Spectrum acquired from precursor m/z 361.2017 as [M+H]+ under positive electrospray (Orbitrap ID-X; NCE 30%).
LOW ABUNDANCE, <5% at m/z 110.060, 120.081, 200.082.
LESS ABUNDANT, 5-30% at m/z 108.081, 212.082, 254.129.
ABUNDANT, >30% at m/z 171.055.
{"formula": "C22H24N4O", "smiles": "CN(c1ccccc1)C1CCN(C(=O)c2ccnn2-c2ccccc2)CC1"}
